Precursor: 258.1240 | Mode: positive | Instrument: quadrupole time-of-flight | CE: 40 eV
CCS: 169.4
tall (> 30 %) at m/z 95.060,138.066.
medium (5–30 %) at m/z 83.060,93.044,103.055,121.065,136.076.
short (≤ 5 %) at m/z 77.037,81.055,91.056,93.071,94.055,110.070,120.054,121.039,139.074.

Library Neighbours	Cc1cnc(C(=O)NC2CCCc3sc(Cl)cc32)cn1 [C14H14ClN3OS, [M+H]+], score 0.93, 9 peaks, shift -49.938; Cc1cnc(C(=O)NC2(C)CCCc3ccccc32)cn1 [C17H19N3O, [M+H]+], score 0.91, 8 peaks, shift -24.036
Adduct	[M+H]+
Formula	C14H15N3O2
Fragments	138.066 C6H8N3O+, 136.076 C8H10NO+, 121.065 C8H9O+, 95.060 C5H7N2+, 93.044 C5H5N2+
Groups	amide; furan
Smiles	o1ccc2c1CCCC2NC(=O)c1cnc(C)cn1
Name	5-methyl-N-(4,5,6,7-tetrahydro-1-benzofuran-4-yl)pyrazine-2-carboxamide
